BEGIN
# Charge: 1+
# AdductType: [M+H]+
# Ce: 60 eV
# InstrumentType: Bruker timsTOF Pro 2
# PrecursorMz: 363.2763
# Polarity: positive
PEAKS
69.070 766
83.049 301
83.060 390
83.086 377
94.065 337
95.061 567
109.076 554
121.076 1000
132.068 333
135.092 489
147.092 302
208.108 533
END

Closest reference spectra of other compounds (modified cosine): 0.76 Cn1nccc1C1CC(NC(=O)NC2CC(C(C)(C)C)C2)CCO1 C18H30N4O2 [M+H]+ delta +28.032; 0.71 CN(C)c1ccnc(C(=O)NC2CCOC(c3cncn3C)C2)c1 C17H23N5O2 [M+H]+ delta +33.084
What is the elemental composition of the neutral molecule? C20H34N4O2
Write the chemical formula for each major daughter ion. 208.108 C10H14N3O2+, 135.092 C8H11N2+, 121.076 C7H9N2+, 109.076 C6H9N2+, 95.061 C5H7N2+, 83.086 C6H11+, 83.060 C4H7N2+, 69.070 C5H9+
Groups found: urea, pyrazole
Any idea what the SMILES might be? CN(C(=O)NC1CCOC(c2ccnn2C)C1)C1CCCC1C(C)(C)C
